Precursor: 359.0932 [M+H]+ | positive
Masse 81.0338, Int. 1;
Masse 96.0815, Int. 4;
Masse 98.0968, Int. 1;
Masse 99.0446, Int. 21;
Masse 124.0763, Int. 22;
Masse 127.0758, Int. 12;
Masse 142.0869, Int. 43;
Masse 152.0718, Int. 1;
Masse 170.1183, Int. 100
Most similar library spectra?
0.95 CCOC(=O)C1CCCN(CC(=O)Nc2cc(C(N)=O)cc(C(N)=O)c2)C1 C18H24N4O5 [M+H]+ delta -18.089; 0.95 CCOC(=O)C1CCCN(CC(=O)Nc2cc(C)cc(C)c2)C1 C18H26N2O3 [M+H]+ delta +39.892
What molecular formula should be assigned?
C16H20Cl2N2O3
Annotate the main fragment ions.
170.1183 C9H16NO2+, 142.0869 C7H12NO2+, 127.0758 C7H11O2+, 124.0763 C7H10NO+, 99.0446 C5H7O2+, 96.0815 C6H10N+
Molecular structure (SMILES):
CCOC(=O)C1CCCN(CC(=O)Nc2cc(Cl)ccc2Cl)C1
Which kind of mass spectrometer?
Bruker timsTOF Pro 2
Which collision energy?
40 eV
Collision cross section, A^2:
188.5
